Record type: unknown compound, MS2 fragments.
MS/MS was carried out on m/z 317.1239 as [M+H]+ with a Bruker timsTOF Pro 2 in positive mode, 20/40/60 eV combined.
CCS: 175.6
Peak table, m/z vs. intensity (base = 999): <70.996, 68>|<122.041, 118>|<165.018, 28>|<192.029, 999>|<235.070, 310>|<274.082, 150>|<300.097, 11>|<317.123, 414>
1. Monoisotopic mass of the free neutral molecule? 316.1158
2. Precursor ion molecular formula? C16H18FN4S+
3. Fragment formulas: 235.070 C12H12FN2S+, 192.029 C10H7FNS+
4. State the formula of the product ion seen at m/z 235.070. C12H12FN2S+
5. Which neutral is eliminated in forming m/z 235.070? C4H6N2
6. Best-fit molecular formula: C16H17FN4S
7. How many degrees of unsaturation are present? 10
8. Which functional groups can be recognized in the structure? secondary amine; benzene ring; pyrazole; thiazole; aryl fluoride
9. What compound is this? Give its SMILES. c1cc(-c2nc(CNCCn3cc(C)cn3)cs2)ccc1F
